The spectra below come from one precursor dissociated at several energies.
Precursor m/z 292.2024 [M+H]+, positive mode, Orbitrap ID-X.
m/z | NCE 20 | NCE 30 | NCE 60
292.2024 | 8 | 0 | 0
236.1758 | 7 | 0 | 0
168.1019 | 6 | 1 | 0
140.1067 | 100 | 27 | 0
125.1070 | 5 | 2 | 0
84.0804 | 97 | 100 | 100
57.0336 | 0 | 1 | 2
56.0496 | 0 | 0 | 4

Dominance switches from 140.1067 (C8H14NO+) to 84.0804 (C5H10N+) across the collision energy range.
Q: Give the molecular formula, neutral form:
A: C16H25N3O2
Q: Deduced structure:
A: CCC(=O)N1CCCCC1c1nc(C2CCCCC2)no1
